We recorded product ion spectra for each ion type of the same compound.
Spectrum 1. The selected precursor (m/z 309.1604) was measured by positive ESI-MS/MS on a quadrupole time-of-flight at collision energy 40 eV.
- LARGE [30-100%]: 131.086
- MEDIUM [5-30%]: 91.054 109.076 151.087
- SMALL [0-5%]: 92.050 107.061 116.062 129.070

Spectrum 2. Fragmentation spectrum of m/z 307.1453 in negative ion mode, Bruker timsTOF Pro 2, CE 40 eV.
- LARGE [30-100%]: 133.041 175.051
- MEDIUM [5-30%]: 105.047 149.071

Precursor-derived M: 308.1531 from 309.1604 as [M+H]+, 308.1526 from 307.1453 as [M-H]-.
- Determine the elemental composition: C19H20N2O2
- Annotated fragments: from the [M-H]- precursor, 175.051 C9H7N2O2-, 149.071 C8H9N2O-, 133.041 C7H5N2O-, 105.047 C6H5N2-
- Compound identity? N-(4-acetamidophenyl)-1,2,3,4-tetrahydronaphthalene-1-carboxamide
- Structure, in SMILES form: CC(=O)Nc1ccc(NC(=O)C2CCCc3ccccc32)cc1
